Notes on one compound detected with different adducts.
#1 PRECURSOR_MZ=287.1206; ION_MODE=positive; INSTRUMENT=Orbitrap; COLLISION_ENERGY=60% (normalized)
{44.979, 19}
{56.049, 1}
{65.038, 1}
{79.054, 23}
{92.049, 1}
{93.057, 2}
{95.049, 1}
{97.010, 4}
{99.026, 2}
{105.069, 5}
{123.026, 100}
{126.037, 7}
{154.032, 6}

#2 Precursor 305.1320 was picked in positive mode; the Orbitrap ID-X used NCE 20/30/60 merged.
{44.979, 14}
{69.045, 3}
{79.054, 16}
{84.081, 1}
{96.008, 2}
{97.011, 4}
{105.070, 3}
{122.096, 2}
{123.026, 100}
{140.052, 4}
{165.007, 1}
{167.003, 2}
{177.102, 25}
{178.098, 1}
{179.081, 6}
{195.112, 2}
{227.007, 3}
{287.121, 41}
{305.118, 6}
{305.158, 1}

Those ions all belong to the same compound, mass 304.1239 from 287.1206 as [M+H-H2O]+; 304.1247 from 305.1320 as [M+H]+.
Give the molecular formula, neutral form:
C16H20N2O2S
Key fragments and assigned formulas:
from the [M+H-H2O]+ precursor, 154.032 C7H8NOS+; 126.037 C6H8NS+; 123.026 C7H7S+; 105.069 C8H9+; 79.054 C6H7+
Best-matching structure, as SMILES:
O=C(NCCc1ccccc1)NCCC(O)c1ccsc1
